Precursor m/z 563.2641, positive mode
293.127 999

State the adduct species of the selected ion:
[2M+Na]+
Q: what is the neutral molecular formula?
C16H18N2O2
Proposed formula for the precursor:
C32H36N4NaO4+
What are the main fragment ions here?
293.127 C16H18N2NaO2+
Which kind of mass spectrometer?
Bruker timsTOF Pro 2
CE:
20 eV
CCS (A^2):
254.0
